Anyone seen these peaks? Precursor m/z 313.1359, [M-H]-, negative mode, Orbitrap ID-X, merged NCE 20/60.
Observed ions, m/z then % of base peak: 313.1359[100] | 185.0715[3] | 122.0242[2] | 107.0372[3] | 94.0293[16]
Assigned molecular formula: C18H19FN2O2. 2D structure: O=C(c1ccc[nH]c1=O)N1CCC(Cc2ccc(F)cc2)CC1.
